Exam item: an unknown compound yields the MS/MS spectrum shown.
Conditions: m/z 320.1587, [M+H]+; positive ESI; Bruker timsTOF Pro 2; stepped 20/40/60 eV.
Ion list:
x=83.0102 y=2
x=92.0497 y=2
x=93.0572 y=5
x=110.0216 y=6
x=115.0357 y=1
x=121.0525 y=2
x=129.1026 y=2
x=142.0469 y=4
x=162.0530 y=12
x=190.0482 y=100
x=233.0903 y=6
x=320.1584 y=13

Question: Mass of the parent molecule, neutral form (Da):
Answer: 319.1508
Question: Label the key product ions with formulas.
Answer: 233.0903 C10H12F3N2O+, 190.0482 C8H7F3NO+, 162.0530 C7H7F3N+
Question: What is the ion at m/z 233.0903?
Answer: C10H12F3N2O+
Question: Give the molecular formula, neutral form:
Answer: C14H20F3N3O2
Question: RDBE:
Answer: 5
Question: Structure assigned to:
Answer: 2-[methyl({[6-(2,2,2-trifluoroethoxy)pyridin-3-yl]methyl})amino]-N-(propan-2-yl)acetamide
Question: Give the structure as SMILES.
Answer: CC(C)NC(=O)CN(C)Cc1ccc(OCC(F)(F)F)nc1
